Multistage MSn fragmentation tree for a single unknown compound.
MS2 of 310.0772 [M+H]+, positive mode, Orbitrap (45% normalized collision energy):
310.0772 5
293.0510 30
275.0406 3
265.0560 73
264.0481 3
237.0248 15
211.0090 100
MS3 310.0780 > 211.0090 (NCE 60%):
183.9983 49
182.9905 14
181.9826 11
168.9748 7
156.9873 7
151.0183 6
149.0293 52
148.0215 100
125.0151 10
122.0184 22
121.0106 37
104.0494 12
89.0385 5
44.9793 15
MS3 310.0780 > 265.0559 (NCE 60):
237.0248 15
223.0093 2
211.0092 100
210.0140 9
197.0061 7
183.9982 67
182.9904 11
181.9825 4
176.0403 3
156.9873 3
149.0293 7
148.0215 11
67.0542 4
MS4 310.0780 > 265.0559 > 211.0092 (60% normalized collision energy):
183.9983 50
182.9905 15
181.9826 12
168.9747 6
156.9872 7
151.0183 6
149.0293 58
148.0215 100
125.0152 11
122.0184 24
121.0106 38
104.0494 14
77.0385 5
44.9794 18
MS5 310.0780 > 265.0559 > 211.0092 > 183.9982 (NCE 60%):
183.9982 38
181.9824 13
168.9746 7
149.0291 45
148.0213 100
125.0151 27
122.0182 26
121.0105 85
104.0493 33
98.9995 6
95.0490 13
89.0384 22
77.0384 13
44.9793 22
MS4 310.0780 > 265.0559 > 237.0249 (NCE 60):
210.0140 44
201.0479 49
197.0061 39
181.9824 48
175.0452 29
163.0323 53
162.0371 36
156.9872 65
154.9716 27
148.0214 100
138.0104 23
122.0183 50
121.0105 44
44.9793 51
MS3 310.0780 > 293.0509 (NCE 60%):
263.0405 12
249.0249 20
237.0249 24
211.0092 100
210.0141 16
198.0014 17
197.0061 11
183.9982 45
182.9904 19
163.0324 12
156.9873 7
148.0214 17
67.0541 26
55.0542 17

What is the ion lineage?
C14H17ClN3OS+ -(C5H9NO)-> C9H8ClN2S+
C14H17ClN3OS+ -(CH3NO)-> C13H14ClN2S+ -(C4H6)-> C9H8ClN2S+ -(CHN)-> C8H7ClNS+
C14H17ClN3OS+ -(CH3NO)-> C13H14ClN2S+ -(C2H4)-> C11H10ClN2S+
C14H17ClN3OS+ -(H3N)-> C14H14ClN2OS+
So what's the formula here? C14H16ClN3OS
Structure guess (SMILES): Cc1cc(Cl)cc2sc(N3CCC(C(N)=O)CC3)nc12
